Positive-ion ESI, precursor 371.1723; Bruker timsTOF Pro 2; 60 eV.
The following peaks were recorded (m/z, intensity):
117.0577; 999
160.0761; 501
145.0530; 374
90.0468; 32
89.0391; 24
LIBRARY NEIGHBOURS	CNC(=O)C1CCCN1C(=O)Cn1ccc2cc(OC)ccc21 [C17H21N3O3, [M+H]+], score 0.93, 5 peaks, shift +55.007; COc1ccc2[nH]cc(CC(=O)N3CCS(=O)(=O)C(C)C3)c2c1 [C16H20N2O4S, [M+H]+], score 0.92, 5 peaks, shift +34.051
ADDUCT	[M+H]+
CANDIDATE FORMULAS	C15H29F2N2O2PS (-1.4 ppm), C19H22N4O4 (+2.5 ppm), C16H32ClO5P (-6.9 ppm); 76 CHNOPSFCl formulas within 10 ppm
FORMULA	C19H22N4O4
FRAGMENTS	160.0761 C10H10NO+; 117.0577 C8H7N+
SMILES	COc1ccc2c(ccn2CC(=O)N2CC(OC)CC2c2nnc(C)o2)c1
